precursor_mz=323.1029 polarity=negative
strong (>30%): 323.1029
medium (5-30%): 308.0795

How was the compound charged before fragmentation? [M-H]-
Candidate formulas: C18H16N2O4 (-2.6 ppm), C8H18Cl2N10 (+2.7 ppm), C11H16N8O2S (-4.7 ppm); 32 CHNOPSFCl formulas within 5 ppm
Formula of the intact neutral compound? C18H16N2O4
Can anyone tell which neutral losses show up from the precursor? CH3 (a methyl radical) to 308.0795
Number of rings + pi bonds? 12
Inferred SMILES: COc1ccc(NC(=O)c2c[nH]c3ccccc3c2=O)c(OC)c1
Which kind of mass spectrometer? Orbitrap ID-X
Which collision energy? 20% (normalized)
